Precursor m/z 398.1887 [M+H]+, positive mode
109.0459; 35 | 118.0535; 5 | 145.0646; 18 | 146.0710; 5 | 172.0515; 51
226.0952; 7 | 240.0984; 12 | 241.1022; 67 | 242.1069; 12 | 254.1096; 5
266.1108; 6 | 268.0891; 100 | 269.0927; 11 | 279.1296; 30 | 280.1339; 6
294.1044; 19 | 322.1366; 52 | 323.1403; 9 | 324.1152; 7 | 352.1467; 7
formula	C22H24FN3O3
fragments	324.1152 C18H15FN3O2+, 322.1366 C19H17FN3O+, 294.1044 C17H13FN3O+, 268.0891 C15H11FN3O+, 109.0459 C7H6F+
groups	amide, methoxy, benzene ring, imidazole, aryl fluoride
smiles	COCC1(C(=O)Nc2ccc3[nH]c(Cc4ccc(F)cc4)nc3c2)CCOCC1
name	N-{2-[(4-fluorophenyl)methyl]-1H-1,3-benzodiazol-5-yl}-4-(methoxymethyl)oxane-4-carboxamide
instrument	Bruker timsTOF Pro 2
collision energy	60 eV
ccs	208.1
